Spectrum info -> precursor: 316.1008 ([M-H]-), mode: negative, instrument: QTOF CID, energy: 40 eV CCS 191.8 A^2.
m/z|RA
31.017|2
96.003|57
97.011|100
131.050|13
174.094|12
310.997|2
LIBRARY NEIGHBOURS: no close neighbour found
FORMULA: C17H19NO3S
PRECURSOR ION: C17H18NO3S-
FRAGMENTS: 131.050 C9H7O-; 97.011 C5H5S-; 96.003 C5H4S-
RDBE: 9
GROUPS: carboxylic acid; amide; benzene ring; thiophene
SMILES: c1(CCC(=O)NC(C)Cc2cccs2)ccc(C(=O)O)cc1
